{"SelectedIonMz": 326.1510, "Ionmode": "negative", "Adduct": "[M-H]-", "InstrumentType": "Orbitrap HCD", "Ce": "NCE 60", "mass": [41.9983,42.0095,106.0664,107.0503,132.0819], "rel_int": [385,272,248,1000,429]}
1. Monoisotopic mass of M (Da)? 327.1583
2. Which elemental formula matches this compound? C18H21N3O3
3. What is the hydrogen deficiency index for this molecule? 10
4. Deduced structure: Cc1ccc(OCC(=O)NCCCNC(=O)c2cccnc2)cc1
